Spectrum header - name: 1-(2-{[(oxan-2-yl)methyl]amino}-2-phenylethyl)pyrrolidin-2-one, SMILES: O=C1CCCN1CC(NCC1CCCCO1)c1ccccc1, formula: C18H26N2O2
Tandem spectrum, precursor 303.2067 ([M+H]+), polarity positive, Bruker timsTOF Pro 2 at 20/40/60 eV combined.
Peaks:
69.0336[0.04] C4H5O+, 86.0599[0.02] C4H8NO+, 91.0543[0.06] C7H7+, 103.0545[0.03] C8H7+, 105.0701[0.05] C8H9+, 117.0630[0.02], 120.0812[0.09] C8H10N+, 130.0660[0.03] C9H8N+, 131.0827[0.03], 132.0818[0.03] C9H10N+, 144.0814[0.02] C10H10N+, 159.0809[0.02] C11H11O+, 160.1127[0.06] C11H14N+, 170.0969[0.06] C12H12N+, 188.1077[1.00] C12H14NO+, 303.2071[0.22] C18H27N2O2+
CCS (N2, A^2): 174.2
